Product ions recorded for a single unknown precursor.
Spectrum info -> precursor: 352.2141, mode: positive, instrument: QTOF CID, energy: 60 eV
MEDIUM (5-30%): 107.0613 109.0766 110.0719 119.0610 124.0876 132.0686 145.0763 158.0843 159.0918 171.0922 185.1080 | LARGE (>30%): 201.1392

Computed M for [M+H]+: 352.2141 - 1.0073 = 351.2068
Got 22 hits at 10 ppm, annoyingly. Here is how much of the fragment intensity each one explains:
C17H26FN5O2 -0.7 ppm, 100%
C18H30N3O2P -2.1 ppm, 100%
C20H25N5O +2.6 ppm, 100%
C17H29N5OS -7.0 ppm, 100%
Tie-break: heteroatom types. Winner C20H25N5O (+2.6 ppm, RDBE 11); runner-up C17H26FN5O2 needs more element kinds.
Assigned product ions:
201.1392 C13H17N2+, loss of C7H9N3O
185.1080 C12H13N2+, loss of C8H13N3O
159.0918 C10H11N2+, loss of C10H15N3O
158.0843 C10H10N2+, loss of C10H16N3O
124.0876 C6H10N3+, loss of C14H16N2O
119.0610 C7H7N2+, loss of C13H19N3O
110.0719 C5H8N3+, loss of C15H18N2O
These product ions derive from Cc1c(NC(=O)Cn2c(C3CCCCC3)nc3ccccc32)cnn1C, molecular formula C20H25N5O.
